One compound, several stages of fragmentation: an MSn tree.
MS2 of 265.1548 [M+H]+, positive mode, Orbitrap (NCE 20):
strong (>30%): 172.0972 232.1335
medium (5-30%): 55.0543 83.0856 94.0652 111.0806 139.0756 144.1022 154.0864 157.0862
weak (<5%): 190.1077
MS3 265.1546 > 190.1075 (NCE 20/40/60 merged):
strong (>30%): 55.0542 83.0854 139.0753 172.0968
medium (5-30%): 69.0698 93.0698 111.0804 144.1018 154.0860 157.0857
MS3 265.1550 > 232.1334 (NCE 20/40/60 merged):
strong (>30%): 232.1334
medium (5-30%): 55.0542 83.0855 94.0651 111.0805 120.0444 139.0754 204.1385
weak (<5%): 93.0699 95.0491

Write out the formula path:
C14H21N2O3+ -(H3NO)-> C14H18NO2+
1. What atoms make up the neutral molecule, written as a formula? C14H20N2O3
2. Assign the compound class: Benzenoids / Benzene and substituted derivatives
3. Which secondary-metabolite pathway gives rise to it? Amino acids and Peptides / Small peptides
4. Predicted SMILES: O=C(CCCCCCC(=O)Nc1ccccc1)NO
5. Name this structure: Vorinostat
6. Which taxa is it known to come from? Humicola fuscoatra
